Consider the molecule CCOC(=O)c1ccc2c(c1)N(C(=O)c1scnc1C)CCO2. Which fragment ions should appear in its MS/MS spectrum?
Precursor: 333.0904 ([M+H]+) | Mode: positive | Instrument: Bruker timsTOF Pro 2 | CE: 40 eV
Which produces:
+++ [above 30% of base peak] | 123.0611; 126.0016 [C5H4NOS+]
++ [5-30%] | 98.0064 [C4H4NS+]; 139.0869; 287.0492 [C14H11N2O3S+]
+ [below 5%] | 162.0551 [C9H8NO2+]; 194.0931 [C11H14O3+]; 244.0313 [C12H8N2O2S+]
Collision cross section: 176.3
